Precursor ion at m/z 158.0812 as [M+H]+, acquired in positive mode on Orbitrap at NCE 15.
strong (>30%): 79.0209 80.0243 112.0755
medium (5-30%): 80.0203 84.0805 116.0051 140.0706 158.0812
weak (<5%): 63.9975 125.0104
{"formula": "C7H11NO3", "precursor_ion": "C7H12NO3+", "fragments": "140.0706 C7H10NO2+; 112.0755 C6H10NO+; 84.0805 C5H10N+", "diagnostic_ions": "84.0805 = tetrahydropyridinium (piperidine type)", "smiles": "O=C(O)CN1CCCCC1=O", "name": "(2-oxopiperidin-1-yl)acetic acid"}
